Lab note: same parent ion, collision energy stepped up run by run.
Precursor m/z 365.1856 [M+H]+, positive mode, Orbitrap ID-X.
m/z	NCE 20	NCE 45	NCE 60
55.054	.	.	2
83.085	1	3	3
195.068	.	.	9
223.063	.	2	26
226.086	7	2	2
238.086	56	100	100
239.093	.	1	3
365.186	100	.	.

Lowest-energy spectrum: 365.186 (C22H25N2O3+) on top. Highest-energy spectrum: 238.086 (C15H12NO2+) on top.
1. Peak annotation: 238.086 C15H12NO2+; 223.063 C14H9NO2+
2. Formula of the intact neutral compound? C22H24N2O3
3. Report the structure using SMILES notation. COc1ccc2oc(-c3ccc(CNC(=O)C4CCCCC4)cc3)nc2c1
